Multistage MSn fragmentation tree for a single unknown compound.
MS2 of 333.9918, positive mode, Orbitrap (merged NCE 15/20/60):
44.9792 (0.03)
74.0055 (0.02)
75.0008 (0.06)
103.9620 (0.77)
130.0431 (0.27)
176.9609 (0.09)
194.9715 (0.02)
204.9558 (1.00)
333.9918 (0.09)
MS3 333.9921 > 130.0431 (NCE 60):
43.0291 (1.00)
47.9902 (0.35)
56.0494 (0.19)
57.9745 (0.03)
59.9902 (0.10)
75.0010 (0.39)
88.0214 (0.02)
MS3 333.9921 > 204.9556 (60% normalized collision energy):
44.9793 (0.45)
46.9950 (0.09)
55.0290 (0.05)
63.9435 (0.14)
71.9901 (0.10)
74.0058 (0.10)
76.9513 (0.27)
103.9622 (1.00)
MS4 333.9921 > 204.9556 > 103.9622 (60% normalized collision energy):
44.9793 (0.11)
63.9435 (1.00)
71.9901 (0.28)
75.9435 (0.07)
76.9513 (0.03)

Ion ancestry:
C9H12N5OS4+ -(C5H4N2OS3)-> C4H8N3S+
C9H12N5OS4+ -(C4H7N3S)-> C5H5N2OS3+
Question: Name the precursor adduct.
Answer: [M+H]+
Question: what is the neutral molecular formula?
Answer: C9H11N5OS4
Question: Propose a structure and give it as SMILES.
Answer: CCc1nnc(NC(=O)CSc2nc(SC)ns2)s1
